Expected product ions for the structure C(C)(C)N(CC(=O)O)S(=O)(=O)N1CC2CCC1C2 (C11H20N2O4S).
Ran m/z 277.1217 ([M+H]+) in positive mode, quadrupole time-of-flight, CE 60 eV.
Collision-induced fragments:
65.039 6
66.047 2
67.054 36
68.050 100
72.081 5
76.041 5
77.039 76
79.055 96
80.050 30
81.057 22
81.070 78
82.065 20
93.996 2
94.066 10
95.991 3
96.081 93
98.096 4
109.991 30
110.095 3
